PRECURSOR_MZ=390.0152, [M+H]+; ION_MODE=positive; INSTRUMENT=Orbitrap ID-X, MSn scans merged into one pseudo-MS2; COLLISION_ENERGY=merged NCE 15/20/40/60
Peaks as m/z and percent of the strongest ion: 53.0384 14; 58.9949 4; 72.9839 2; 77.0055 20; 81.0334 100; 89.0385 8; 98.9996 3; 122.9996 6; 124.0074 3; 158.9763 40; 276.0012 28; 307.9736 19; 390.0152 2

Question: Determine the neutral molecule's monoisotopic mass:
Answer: 389.0078
Question: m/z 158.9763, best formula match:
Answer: C7H5Cl2+
Question: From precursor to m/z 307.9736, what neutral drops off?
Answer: C5H6O
Question: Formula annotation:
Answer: C16H17Cl2NO2S2
Question: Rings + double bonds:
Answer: 8
Question: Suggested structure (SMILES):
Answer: O=C(CSCc1c(Cl)cccc1Cl)NCCSCc1ccco1
Question: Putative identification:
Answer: 2-[(2,6-dichlorobenzyl)sulfanyl]-N-{2-[(2-furylmethyl)sulfanyl]ethyl}acetamide
